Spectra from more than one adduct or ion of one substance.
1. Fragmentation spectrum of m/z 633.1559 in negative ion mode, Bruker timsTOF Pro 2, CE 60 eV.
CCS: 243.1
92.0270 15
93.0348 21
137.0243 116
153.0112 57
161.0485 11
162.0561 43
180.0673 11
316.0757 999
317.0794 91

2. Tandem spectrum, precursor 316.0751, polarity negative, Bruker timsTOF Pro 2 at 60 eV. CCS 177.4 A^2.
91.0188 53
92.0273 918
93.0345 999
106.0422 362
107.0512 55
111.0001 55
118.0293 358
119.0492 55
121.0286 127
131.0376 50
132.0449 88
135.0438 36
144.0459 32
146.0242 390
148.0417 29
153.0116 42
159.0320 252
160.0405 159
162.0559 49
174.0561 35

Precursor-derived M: 317.0816 from 633.1559 as [2M-H]-, 317.0824 from 316.0751 as [M-H]-.
Formula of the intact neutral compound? C17H16ClNO3. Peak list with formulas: from the [2M-H]- precursor, 316.0757 C17H15ClNO3-; 162.0561 C9H8NO2-; 153.0112 C8H6ClO-. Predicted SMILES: O=C(c1cccc(O)c1)N1CCOC(c2ccc(Cl)cc2)C1. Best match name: 3-[2-(4-chlorophenyl)morpholine-4-carbonyl]phenol.
